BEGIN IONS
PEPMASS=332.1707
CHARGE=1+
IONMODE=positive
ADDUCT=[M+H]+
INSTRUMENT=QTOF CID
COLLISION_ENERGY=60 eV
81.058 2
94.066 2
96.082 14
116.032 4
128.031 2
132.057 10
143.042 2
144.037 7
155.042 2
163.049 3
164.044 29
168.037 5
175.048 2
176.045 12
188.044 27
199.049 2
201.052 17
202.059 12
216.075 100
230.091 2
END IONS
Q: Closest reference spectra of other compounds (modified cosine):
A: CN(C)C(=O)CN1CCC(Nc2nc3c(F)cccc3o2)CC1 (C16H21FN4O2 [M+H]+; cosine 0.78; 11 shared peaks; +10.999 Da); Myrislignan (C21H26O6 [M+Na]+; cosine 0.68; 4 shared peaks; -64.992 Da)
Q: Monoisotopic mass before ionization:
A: 331.1620
Q: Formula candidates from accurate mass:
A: C11H22ClN9O (-0.5 ppm), C14H20F3N5O (+4.3 ppm), C10H23F2N5O5 (-10.0 ppm); 36 CHNOPSFCl formulas within 10 ppm
Q: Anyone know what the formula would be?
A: C14H20F3N5O
Q: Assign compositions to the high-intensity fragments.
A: 216.075 C9H9F3N3+, 188.044 C7H5F3N3+, 164.044 C5H5F3N3+
Q: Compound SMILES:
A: CN(C)C(=O)CN1CCC(Nc2ccc(C(F)(F)F)nn2)CC1
